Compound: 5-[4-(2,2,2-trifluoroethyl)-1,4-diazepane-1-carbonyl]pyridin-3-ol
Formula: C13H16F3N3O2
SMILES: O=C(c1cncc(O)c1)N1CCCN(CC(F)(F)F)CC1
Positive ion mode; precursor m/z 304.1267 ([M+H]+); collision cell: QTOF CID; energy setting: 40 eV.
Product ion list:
94.0299 4
96.0456 13
122.0245 3
124.0405 100
126.0537 4
152.0697 3
179.0803 10
181.0956 7
233.0907 6
245.0905 3
259.1057 2
304.1274 3
